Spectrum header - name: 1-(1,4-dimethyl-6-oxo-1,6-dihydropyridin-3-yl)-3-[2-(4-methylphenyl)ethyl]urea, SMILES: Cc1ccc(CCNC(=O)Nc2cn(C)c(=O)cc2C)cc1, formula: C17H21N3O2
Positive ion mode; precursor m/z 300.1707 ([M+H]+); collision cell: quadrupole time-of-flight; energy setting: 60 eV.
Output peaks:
#Product m/z	rel. int.	ion
78.0344	4	C5H4N+
92.0501	10	C6H6N+
94.0529	10	C5H6N2+
94.0657	14	C6H8N+
95.0605	9	C5H7N2+
96.0682	6	C5H8N2+
105.0449	4	C6H5N2+
109.0764	5	C6H9N2+
119.0609	9	C7H7N2+
120.0447	6	C7H6NO+
121.0401	30	C6H5N2O+
122.0478	37	C6H6N2O+
124.0637	14	C6H8N2O+
133.0401	7	C7H5N2O+
137.0715	13	C7H9N2O+
139.0873	9	C7H11N2O+
147.0559	6	C8H7N2O+
150.0431	23	C7H6N2O2+
165.0663	100	C8H9N2O2+
CCS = 172.9
